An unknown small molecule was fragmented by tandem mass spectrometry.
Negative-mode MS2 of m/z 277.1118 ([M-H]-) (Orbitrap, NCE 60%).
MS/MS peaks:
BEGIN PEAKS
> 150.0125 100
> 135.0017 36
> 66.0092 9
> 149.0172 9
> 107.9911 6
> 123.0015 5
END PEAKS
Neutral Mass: 278.1201
Fragments: 150.0125 C6H4N3S-; 149.0172 C7H5N2S-; 135.0017 C6H3N2S-
Formula: C13H18N4OS
Groups: amide; thiophene; pyrimidine
Smiles: CC(Nc1ncnc2ccsc12)C(=O)NC(C)(C)C
